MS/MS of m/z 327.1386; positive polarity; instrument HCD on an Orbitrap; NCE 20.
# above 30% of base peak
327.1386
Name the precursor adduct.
[M+H]+
So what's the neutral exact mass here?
326.1314
Candidate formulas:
C16H18N6S (-0.1 ppm), C8H19F5N6S (+0.4 ppm), C23H18O2 (+2.0 ppm), C13H25ClFN2O2P (-4.0 ppm), C15H22F4OS (-4.4 ppm); 27 CHNOPSFCl formulas within 5 ppm
Chemical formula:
C16H18N6S
